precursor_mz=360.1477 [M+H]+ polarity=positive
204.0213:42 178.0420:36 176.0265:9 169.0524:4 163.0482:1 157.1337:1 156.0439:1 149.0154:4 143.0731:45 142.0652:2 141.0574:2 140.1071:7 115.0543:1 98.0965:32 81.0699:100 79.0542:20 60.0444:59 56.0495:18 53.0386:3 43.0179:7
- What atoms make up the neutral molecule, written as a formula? C19H22ClN3O2
- Common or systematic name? 4-(4-chlorophenyl)-N-(4-acetamidocyclohexyl)-1H-pyrrole-2-carboxamide
- What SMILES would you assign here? CC(=O)NC1CCC(NC(=O)c2cc(-c3ccc(Cl)cc3)c[nH]2)CC1
- Instrument: Orbitrap ID-X
- Collision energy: 60% (normalized)
